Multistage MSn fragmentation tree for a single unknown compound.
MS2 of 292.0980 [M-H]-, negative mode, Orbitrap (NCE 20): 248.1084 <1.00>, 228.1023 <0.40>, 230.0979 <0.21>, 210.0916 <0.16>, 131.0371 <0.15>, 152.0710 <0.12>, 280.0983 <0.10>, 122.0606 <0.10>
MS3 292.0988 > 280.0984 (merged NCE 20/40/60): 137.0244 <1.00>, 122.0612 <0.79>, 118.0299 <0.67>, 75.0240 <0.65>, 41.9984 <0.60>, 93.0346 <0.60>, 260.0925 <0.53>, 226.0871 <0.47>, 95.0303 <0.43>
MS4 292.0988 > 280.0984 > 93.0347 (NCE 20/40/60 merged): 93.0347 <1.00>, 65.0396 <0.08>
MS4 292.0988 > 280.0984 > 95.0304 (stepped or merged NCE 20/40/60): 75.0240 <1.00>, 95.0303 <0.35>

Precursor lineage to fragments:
C15H15FNO4- -(C)-> C14H15FNO4- -(C8H10FNO3)-> C6H5O-
C15H15FNO4- -(C)-> C14H15FNO4- -(C8H11NO4)-> C6H4F-
Q: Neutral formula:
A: C15H16FNO4
Q: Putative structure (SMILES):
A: O=C(O)C(NC(=O)C1CC2CCC1O2)c1ccccc1F
Q: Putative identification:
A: 2-(2-fluorophenyl)-2-({7-oxabicyclo[2.2.1]heptan-2-yl}formamido)acetic acid
